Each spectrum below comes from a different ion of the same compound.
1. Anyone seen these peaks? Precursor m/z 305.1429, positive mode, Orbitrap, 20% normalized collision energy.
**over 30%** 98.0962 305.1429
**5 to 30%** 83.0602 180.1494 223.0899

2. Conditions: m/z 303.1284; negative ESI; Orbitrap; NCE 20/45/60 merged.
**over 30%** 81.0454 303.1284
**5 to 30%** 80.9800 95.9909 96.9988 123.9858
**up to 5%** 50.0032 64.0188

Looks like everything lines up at 304.1356 from 305.1429 as [M+H]+, 304.1357 from 303.1284 as [M-H]- neutral.
1. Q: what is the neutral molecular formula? C15H20N4OS
2. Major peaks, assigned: from the [M-H]- precursor, 123.9858 C5H2NOS-, 96.9988 C4H3NS-, 95.9909 C4H2NS-, 81.0454 C4H5N2-, 80.9800 C4HS-
3. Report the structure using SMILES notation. Cc1nccn1CC1CCN(C(=O)Nc2cccs2)CC1
